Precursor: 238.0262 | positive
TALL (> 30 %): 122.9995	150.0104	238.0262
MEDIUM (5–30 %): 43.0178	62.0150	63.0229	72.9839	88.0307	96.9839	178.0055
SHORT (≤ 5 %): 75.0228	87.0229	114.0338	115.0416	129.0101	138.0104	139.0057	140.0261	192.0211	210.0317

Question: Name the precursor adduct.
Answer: [M+H]+
Question: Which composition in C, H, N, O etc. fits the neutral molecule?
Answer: C11H8ClNO3
Question: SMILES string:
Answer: Cc1oc(-c2ccc(Cl)cc2)nc1C(=O)O
Question: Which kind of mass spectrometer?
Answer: Orbitrap ID-X, MSn scans merged into one pseudo-MS2
Question: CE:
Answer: merged NCE 20/40/45/60
